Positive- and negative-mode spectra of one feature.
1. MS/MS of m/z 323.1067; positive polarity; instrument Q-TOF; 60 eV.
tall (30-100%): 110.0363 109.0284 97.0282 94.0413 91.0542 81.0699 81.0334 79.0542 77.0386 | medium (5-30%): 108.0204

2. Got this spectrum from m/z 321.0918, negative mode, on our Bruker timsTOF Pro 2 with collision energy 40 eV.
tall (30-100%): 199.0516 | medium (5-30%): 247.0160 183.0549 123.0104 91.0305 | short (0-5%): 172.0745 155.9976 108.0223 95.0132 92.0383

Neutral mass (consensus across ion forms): 322.0994 from 323.1067 as [M+H]+, 322.0991 from 321.0918 as [M-H]-
Question: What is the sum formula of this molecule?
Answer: C15H18N2O4S
Question: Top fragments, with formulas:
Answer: from the [M+H]+ precursor, 91.0542 C7H7+; 77.0386 C6H5+
Question: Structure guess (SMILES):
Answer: CCOc1ccc(OCC)c(S(=O)(=O)Nc2ccccn2)c1
Question: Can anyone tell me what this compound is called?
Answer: 2,5-diethoxy-N-(pyridin-2-yl)benzene-1-sulfonamide
